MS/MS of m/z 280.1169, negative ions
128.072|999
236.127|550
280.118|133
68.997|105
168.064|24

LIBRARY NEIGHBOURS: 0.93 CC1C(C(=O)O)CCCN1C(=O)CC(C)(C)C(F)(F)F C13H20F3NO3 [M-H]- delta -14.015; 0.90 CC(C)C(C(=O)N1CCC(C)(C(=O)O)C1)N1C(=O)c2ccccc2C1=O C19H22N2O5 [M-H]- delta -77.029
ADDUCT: [M-H]-
FORMULA: C12H18F3NO3
FRAGMENTS: 236.127 C11H17F3NO-, 128.072 C6H10NO2-, 68.997 CF3-
SMILES: CC(C)(CC(=O)N1CCCC1CC(=O)O)C(F)(F)F
INSTRUMENT: Bruker timsTOF Pro 2
COLLISION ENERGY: 20/40/60 eV combined
CCS: 162.8
